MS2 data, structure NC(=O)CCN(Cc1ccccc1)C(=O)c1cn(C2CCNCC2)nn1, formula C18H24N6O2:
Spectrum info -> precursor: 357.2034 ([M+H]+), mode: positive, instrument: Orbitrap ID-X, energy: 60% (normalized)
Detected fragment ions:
<42.0336, 3>
<55.0539, 19>
<56.0492, 19>
<65.0382, 3>
<67.0538, 2>
<82.0647, 4>
<84.0803, 29>
<91.0538, 100>
